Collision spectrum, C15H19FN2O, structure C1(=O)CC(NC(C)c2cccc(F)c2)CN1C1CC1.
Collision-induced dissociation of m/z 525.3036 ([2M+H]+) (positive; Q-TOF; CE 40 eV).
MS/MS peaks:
82.065 45 C5H8N+
99.091 347 C5H11N2+
103.054 74 C8H7+
123.061 359 C8H8F+
124.076 571 C7H10NO+
141.102 999 C7H13N2O+
Ion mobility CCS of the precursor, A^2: 221.9
